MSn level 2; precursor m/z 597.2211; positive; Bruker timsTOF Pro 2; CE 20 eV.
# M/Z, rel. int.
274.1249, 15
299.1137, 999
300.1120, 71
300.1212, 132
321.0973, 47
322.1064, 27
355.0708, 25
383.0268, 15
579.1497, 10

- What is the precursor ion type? [2M+H]+
- Neutral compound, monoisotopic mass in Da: 298.1066
- Formula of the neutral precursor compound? C15H14N4O3
- What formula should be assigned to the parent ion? C30H29N8O6+
- Give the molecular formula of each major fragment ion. 299.1137 C15H15N4O3+
